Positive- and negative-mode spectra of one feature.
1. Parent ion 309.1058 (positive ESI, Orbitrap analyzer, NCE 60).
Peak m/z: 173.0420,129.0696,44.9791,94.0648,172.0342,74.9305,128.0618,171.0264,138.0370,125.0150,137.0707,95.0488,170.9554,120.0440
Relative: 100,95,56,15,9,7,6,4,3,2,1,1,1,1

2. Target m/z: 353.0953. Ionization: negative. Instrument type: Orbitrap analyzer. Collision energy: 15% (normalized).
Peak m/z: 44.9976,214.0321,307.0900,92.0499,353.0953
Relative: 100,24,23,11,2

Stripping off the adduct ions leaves 308.0985 from 309.1058 as [M+H]+, 308.0971 from 353.0953 as [M+HCOO]-.
Question: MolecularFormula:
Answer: C18H16N2OS
Question: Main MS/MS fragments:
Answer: from the [M+H]+ precursor, 173.0420 C11H9S+, 172.0342 C11H8S+, 171.0264 C11H7S+, 94.0648 C6H8N+
Question: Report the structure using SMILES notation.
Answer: O=C(NCc1ccccc1-c1ccsc1)Nc1ccccc1
